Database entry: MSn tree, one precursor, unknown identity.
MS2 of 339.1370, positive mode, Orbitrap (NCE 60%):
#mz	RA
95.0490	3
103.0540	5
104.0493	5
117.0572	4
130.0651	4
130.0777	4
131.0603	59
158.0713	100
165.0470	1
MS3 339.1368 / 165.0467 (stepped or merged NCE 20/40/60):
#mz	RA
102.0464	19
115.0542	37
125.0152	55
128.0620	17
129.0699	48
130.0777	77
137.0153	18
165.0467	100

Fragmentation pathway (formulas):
C19H20ClN4+, minus C9H10N4 gives C10H10Cl+
Q: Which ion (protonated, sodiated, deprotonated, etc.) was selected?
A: [M+H]+
Q: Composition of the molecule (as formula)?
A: C19H19ClN4
Q: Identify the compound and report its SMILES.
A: Clc1cccc(C2(CNC(c3ccccc3)c3ncn[nH]3)CC2)c1
Q: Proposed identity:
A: {[1-(3-chlorophenyl)cyclopropyl]methyl}[phenyl(4H-1,2,4-triazol-3-yl)methyl]amine
